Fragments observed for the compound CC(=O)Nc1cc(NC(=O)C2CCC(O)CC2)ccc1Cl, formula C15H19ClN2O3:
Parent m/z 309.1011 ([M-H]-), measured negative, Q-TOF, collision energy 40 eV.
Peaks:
104.0376:10 C6H4N2-;132.0335:12 C7H4N2O-;141.0224:100 C6H6ClN2-;147.0563:37 C8H7N2O-;167.0024:2 C7H4ClN2O-;183.0338:49 C8H8ClN2O-;231.1134:26 C13H15N2O2-;267.0914:2 C13H16ClN2O2-;273.1234:15 C15H17N2O3-;291.0926:2 C15H16ClN2O2-;309.1002:12 C15H18ClN2O3-
CCS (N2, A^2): 177.4
